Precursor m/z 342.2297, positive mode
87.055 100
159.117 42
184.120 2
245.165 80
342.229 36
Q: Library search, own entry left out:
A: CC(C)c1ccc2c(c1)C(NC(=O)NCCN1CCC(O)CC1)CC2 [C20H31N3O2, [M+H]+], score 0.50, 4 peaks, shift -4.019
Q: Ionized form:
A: [M+H]+
Q: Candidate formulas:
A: C19H27N5O (+2.5 ppm), C15H33ClFN3O2 (-6.2 ppm), C16H31N5OS (-7.4 ppm); 17 CHNOPSFCl formulas within 10 ppm
Q: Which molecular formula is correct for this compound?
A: C19H27N5O
Q: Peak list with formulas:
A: 245.165 C15H21N2O+, 159.117 C12H15+, 87.055 C3H7N2O+
Q: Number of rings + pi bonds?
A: 9
Q: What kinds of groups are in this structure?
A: urea; benzene ring
Q: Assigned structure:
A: CCc1nncn1CCNC(=O)NC(C)c1ccc2c(c1)CCCC2
Q: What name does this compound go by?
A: 3-[2-(3-ethyl-4H-1,2,4-triazol-4-yl)ethyl]-1-[1-(5,6,7,8-tetrahydronaphthalen-2-yl)ethyl]urea
Q: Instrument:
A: Bruker timsTOF Pro 2
Q: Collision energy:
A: 20 eV
Q: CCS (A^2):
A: 179.5
